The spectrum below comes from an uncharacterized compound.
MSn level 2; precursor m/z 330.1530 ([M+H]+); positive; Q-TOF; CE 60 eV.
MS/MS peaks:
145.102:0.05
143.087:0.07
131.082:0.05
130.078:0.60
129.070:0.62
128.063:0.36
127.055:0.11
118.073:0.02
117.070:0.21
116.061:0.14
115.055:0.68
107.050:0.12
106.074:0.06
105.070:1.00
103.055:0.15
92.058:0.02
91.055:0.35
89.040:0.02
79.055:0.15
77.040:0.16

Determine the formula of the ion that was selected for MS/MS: C19H24NO2S+. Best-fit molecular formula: C19H23NO2S. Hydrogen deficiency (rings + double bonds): 9. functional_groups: sulfone, secondary amine, benzene ring. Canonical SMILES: Cc1ccccc1C1CC(NCc2ccc(S(C)(=O)=O)cc2)C1.
